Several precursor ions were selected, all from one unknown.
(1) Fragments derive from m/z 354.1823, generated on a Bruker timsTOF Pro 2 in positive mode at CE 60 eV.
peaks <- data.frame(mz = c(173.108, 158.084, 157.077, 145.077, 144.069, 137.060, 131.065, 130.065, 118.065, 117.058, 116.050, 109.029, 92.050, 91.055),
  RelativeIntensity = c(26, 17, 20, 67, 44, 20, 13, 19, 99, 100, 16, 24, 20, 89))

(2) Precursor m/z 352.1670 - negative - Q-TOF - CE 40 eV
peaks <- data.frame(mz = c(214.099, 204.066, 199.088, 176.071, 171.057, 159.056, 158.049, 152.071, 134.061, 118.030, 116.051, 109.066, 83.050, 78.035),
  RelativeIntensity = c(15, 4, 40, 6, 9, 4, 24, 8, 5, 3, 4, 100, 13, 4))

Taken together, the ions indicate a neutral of 353.1750 from 354.1823 as [M+H]+; 353.1743 from 352.1670 as [M-H]-.
FORMULA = C20H23N3O3
FRAGMENTS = from the [M-H]- precursor, 214.099 C12H12N3O-; 199.088 C12H11N2O-; 158.049 C9H6N2O-; 109.066 C7H9O-; 83.050 C5H7O-
SMILES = CC(C)c1ccoc1C(=O)NC1CC(=O)N(C2CC2)C1c1cccnc1
